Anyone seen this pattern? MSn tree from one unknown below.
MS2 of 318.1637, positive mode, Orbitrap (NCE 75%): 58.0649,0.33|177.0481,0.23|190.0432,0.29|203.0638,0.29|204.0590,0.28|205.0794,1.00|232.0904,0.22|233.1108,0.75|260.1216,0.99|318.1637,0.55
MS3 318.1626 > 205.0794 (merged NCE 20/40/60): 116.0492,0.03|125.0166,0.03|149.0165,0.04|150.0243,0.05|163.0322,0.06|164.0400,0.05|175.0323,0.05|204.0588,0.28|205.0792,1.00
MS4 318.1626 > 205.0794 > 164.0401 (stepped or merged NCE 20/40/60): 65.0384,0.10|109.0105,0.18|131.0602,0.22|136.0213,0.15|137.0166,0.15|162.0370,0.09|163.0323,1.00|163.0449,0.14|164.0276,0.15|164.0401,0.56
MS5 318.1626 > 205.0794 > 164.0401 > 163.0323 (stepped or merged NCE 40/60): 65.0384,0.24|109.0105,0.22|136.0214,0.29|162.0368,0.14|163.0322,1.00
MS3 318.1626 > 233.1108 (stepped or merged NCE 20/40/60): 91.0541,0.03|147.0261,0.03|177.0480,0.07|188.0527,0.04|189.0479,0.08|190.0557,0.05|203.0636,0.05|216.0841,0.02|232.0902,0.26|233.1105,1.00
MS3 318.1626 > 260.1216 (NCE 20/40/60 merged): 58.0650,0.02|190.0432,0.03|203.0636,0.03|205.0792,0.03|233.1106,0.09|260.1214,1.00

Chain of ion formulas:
C17H24N3OS+ -(C6H11NO)-> C11H13N2S+ -(C3H5)-> C8H8N2S+ -(H)-> C8H7N2S+
C17H24N3OS+ -(C3H6O)-> C14H18N3S+
Question: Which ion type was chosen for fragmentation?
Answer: [M+H]+
Question: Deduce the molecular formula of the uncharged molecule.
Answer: C17H23N3OS
Question: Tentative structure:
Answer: CC1CN(c2ncnc3sc4c(c23)CCCCC4)CC(C)O1
